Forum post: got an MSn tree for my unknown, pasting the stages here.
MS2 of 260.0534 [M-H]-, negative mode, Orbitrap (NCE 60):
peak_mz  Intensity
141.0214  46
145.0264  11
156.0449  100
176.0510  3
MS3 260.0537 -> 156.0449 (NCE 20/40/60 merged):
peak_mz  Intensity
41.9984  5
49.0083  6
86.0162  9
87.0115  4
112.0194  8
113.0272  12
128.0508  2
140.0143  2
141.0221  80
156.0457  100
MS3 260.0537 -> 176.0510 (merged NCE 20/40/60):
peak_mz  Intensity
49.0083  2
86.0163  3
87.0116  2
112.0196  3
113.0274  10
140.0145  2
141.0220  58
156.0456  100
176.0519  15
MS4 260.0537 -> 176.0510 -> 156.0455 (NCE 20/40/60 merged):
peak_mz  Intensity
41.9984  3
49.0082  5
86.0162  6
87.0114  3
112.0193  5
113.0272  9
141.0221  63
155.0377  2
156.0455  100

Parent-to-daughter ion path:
C11H9F3NO3- -(CH3F3O2)-> C10H6NO-
C11H9F3NO3- -(CH2F2O2)-> C10H7FNO- -(FH)-> C10H6NO-
formula: C11H10F3NO3
smiles: CN(CC(=O)O)C(=O)c1cccc(C(F)(F)F)c1
